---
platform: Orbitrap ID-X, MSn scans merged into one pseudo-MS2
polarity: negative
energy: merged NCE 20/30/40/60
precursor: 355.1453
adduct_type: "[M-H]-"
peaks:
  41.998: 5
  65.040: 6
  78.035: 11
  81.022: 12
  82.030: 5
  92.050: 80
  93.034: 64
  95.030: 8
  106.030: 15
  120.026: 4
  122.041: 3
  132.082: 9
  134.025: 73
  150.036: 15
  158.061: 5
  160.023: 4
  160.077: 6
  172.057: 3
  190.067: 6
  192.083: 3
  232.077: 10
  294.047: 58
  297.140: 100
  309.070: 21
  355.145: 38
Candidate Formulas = C20H24ClF3 (+2.0 ppm), C20H21FN2O3 (-2.9 ppm), C22H25ClO2 (-4.9 ppm); 36 CHNOPSFCl formulas within 5 ppm
Formula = C20H21FN2O3
Rdbe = 11
Smiles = O=C(COc1ccccc1)NCC1CC(=O)N(Cc2ccc(F)cc2)C1
